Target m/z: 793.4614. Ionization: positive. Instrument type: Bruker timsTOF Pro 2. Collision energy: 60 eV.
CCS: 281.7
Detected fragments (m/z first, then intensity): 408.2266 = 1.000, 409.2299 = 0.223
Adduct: [2M+Na]+
Formula: C22H31N3O3
Fragments: 408.2266 C22H31N3NaO3+
